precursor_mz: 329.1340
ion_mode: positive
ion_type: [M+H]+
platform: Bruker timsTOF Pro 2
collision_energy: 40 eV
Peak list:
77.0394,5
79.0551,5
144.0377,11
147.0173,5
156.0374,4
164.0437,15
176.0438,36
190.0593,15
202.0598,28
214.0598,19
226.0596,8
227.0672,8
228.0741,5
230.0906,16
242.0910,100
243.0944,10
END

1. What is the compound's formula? C13H15F3N6O
2. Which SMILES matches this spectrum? OC1(Cn2ccnn2)CCCN(c2nccc(C(F)(F)F)n2)C1
